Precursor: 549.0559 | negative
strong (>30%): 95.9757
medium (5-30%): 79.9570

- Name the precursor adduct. [M-H]-
- Molecular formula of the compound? C21H23BrN6O5S
- Key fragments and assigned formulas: 95.9757 H2NO3S-; 79.9570 O3S-
- Diagnostic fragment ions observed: 79.9570 = SO3 radical anion
- Structure, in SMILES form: NS(=O)(=O)OCC1CC(Nc2ncncc2C(=O)c2ccn(Cc3cccc(Br)c3)n2)CC1O
- MS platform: Orbitrap ID-X
- Energy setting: 60% (normalized)
